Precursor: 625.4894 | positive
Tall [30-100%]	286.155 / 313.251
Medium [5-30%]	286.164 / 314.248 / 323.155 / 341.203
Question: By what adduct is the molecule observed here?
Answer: [2M+H]+
Question: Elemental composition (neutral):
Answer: C17H32N2O3
Question: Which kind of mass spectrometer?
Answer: Bruker timsTOF Pro 2
Question: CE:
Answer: 20 eV
Question: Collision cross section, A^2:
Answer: 254.9
